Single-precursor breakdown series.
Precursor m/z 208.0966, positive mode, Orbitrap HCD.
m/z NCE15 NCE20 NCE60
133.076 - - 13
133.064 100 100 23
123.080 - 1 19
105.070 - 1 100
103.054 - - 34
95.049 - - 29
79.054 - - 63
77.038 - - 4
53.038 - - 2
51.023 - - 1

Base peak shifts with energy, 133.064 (C9H9O+) first, then 105.070 (C8H9+) at the top of the ramp.
Determine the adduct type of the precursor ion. [M+H]+
Give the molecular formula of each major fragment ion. 133.064 C9H9O+; 105.070 C8H9+; 103.054 C8H7+
Chemical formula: C11H13NO3
Compound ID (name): 3,4-Dimethylhippuric acid
Resolved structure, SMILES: Cc1ccc(C(=O)NCC(=O)O)cc1C
